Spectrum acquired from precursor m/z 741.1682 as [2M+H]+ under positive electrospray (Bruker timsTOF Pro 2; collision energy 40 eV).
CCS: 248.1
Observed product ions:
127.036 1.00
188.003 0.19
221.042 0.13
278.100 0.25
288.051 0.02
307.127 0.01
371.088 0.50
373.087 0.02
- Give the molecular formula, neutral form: C16H16F2N2O4S
